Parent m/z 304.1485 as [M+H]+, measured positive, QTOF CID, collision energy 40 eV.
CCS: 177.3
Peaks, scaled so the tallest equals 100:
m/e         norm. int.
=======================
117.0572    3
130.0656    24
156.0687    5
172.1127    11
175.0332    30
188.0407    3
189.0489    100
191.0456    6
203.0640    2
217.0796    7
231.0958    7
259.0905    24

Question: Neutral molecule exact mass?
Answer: 303.1405
Question: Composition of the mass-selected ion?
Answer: C16H22N3OS+
Question: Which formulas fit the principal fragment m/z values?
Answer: 259.0905 C14H15N2OS+, 189.0489 C10H9N2S+, 175.0332 C9H7N2S+
Question: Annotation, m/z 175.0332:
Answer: C9H7N2S+
Question: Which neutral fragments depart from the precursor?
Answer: C2H7N (dimethylamine or ethylamine) to 259.0905
Question: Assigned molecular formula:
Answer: C16H21N3OS
Question: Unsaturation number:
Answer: 8
Question: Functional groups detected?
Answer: amide, thioether, benzene ring, imidazole
Question: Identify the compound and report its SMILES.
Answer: CCNC(=O)CSc1nccn1-c1ccc(C(C)C)cc1
Question: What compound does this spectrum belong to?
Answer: N-ethyl-2-({1-[4-(propan-2-yl)phenyl]-1H-imidazol-2-yl}sulfanyl)acetamide
